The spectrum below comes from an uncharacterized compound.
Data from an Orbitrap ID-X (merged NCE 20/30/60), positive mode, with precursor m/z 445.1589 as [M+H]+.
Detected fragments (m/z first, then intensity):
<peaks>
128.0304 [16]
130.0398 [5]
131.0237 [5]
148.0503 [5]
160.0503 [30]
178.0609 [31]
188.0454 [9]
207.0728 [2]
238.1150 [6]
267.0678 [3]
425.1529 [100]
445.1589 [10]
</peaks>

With [M+H]+ as the ion type, we get M = 445.1589 - 1.0073 = 444.1516.
Mass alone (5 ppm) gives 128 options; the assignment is C21H19F3N6O2, error -1.2 ppm, RDBE 14.
Major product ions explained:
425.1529 C21H19F2N6O2+, loss of hydrogen fluoride (FH)
238.1150 C12H14F2N3+, loss of C9H6FN3O2
188.0454 C9H6N3O2+, loss of C12H14F3N3
160.0503 C8H6N3O+, loss of C13H14F3N3O
148.0503 C7H6N3O+, loss of C14H14F3N3O
131.0237 C7H3N2O+, loss of C14H17F3N4O
130.0398 C7H4N3+, loss of C14H16F3N3O2
128.0304 C6H4F2N+, loss of C15H16FN5O2
For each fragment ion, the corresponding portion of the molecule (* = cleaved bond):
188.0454 *C(=O)Cn1cnc2ncccc2c1=O
160.0503 *Cn1cnc2ncccc2c1=O
148.0503 *n1cnc2ncccc2c1=O
Verdict: O=C(Cn1cnc2ncccc2c1=O)N1CC2CN(c3ccc(C(F)(F)F)cn3)CC2C1 (formula C21H19F3N6O2).
Why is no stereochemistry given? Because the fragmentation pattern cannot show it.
